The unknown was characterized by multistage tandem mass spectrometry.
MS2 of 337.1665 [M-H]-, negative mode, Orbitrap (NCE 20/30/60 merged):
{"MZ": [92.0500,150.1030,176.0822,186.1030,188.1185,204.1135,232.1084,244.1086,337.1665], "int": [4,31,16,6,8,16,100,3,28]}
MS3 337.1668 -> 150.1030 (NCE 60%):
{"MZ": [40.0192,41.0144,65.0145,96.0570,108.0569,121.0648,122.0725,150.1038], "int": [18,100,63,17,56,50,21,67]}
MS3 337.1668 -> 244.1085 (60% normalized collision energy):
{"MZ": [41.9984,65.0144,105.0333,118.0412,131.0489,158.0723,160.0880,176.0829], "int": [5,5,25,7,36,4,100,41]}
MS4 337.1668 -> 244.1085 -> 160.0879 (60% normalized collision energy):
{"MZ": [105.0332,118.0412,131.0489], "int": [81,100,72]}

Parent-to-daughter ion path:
C19H21N4O2- -(C11H9NO2)-> C8H12N3-
C19H21N4O2- -(C6H7N)-> C13H14N3O2- -(C4H4O2)-> C9H10N3-
Composition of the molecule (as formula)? C19H22N4O2
Proposed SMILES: O=C(Nc1cc(C2CCCC2)[nH]n1)C1CC(=O)N(c2ccccc2)C1
